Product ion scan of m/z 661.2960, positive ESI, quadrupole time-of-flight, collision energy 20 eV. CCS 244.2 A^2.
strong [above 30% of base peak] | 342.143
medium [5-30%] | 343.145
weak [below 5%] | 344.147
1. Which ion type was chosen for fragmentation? [2M+Na]+
2. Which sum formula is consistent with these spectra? C16H21N3O4
3. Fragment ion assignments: 342.143 C16H21N3NaO4+
